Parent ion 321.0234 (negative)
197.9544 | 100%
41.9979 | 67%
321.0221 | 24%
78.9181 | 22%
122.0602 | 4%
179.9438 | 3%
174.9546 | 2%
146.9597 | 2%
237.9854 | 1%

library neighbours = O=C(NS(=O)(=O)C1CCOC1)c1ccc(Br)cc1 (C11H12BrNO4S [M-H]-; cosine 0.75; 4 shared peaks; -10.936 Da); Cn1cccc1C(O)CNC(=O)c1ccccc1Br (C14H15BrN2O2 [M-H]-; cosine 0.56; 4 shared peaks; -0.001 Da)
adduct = [M-H]-
neutral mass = 322.0317
formula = C14H15BrN2O2
smiles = O=C(NC1CC(=O)N(C2CC2)C1)c1ccc(Br)cc1
name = 4-bromo-N-(1-cyclopropyl-5-oxopyrrolidin-3-yl)benzamide
instrument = Orbitrap ID-X
collision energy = NCE 30%
